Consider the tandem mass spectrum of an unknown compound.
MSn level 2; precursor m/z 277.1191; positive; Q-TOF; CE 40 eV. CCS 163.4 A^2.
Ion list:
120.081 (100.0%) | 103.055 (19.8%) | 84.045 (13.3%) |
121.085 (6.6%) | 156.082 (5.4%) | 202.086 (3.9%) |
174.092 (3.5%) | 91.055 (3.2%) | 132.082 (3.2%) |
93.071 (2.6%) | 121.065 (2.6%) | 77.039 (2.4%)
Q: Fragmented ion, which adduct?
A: [M+H]+
Q: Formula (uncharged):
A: C14H16N2O4
Q: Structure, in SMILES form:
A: O=C1CC(C(=O)NC(Cc2ccccc2)C(=O)O)CN1
